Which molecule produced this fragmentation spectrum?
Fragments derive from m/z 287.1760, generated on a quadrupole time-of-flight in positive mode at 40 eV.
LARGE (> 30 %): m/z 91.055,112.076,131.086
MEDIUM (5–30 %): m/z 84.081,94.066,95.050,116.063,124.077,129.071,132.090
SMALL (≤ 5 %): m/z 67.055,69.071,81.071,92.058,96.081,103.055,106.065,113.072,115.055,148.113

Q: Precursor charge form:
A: [M+H]+
Q: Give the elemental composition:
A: C17H22N2O2
Q: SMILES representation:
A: C1(C(=O)N2CCC2Cc2ccccc2)CCCCC(=O)N1
Q: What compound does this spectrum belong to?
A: 7-(2-benzylazetidine-1-carbonyl)azepan-2-one
